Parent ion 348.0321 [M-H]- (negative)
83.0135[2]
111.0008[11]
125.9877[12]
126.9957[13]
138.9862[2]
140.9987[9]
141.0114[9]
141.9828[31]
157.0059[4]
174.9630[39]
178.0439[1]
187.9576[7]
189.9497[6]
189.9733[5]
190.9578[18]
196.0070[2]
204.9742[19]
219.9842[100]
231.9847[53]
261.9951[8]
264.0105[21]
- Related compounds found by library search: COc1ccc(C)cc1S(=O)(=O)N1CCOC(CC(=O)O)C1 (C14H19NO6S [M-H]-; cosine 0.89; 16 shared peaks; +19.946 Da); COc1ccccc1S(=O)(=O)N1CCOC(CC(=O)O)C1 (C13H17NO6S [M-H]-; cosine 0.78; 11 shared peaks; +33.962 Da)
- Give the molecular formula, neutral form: C13H16ClNO6S
- Candidate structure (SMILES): COc1cc(Cl)ccc1S(=O)(=O)N1CCOC(CC(=O)O)C1
- MS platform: Bruker timsTOF Pro 2
- Energy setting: 40 eV
- Collision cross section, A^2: 174.2
